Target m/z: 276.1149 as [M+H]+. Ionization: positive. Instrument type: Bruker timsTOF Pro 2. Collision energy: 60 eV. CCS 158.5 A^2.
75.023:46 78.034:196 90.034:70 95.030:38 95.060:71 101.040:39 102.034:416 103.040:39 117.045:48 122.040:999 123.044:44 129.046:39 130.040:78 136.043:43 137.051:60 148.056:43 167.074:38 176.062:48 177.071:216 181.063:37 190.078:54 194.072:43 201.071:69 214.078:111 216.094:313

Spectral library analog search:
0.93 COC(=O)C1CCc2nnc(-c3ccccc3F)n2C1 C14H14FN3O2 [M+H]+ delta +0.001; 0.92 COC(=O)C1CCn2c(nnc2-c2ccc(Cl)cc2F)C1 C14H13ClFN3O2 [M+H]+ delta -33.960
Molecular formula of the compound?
C14H14FN3O2
Assign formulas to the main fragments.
216.094 C12H11FN3+, 214.078 C12H9FN3+, 190.078 C10H9FN3+, 176.062 C9H7FN3+, 130.040 C7H4N3+, 95.030 C6H4F+, 75.023 C6H3+
Structure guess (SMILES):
COC(=O)C1CCn2c(nnc2-c2ccccc2F)C1
